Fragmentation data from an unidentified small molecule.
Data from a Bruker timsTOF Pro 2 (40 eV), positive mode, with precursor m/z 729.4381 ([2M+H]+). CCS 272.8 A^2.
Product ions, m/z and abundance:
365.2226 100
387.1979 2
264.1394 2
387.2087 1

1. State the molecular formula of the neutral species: C23H28N2O2
2. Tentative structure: Cc1cc2c(cc1C)N(C(=O)c1ccc(CN(C)C(=O)C(C)C)cc1)CC2
